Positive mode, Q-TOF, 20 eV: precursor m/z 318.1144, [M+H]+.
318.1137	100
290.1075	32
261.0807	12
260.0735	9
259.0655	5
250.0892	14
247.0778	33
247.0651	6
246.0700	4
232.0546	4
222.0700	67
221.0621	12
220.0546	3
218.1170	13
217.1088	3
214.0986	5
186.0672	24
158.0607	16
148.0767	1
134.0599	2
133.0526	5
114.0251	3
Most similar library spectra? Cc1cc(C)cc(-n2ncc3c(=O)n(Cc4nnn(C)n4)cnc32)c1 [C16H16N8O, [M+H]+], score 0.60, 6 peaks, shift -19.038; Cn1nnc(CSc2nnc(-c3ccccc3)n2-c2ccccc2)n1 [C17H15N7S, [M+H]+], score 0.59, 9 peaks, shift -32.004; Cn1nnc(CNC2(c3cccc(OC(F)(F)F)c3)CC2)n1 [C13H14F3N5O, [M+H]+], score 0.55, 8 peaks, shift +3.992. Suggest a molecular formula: C13H15N7OS. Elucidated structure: COc1ccc(-c2nnc(SCc3nnn(C)n3)n2C)cc1.
